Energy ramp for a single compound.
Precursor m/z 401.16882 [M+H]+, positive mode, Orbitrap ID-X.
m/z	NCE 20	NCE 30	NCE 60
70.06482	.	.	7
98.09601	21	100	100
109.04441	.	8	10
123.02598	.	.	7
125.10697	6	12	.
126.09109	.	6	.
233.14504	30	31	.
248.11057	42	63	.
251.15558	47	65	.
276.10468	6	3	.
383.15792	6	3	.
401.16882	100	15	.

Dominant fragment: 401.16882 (C22H26FN2O2S+) at low energy, 98.09601 (C6H12N+) at high energy.
Question: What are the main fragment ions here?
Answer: 251.15558 C14H20FN2O+, 248.11057 C14H18NOS+, 233.14504 C14H18FN2+, 125.10697 C7H13N2+, 109.04441 C7H6F+, 98.09601 C6H12N+
Question: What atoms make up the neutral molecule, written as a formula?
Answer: C22H25FN2O2S
Question: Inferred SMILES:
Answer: c1cccc(SCC(=O)N2CCCC(C)(C(=O)NCc3cccc(F)c3)C2)c1
Question: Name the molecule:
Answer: N-[(3-FLUOROPHENYL)METHYL]-3-METHYL-1-[2-(PHENYLSULFANYL)ACETYL]PIPERIDINE-3-CARBOXAMIDE
